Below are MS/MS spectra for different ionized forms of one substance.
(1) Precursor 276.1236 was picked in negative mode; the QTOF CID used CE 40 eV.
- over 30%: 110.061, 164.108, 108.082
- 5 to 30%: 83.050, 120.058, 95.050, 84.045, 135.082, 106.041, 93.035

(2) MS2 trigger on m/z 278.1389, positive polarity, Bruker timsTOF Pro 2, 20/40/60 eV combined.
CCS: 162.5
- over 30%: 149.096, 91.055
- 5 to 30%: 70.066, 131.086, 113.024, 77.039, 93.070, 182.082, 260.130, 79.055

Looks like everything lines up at 277.1309 from 276.1236 as [M-H]-; 277.1316 from 278.1389 as [M+H]+ neutral.
1. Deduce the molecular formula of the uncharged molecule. C15H19NO4
2. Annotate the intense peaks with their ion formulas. from the [M+H]+ precursor, 149.096 C10H13O+, 131.086 C10H11+, 113.024 C5H5O3+, 91.055 C7H7+, 70.066 C4H8N+
3. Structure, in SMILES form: CCc1ccc(C2CCCN2C(=O)C2CC2C(=O)O)o1
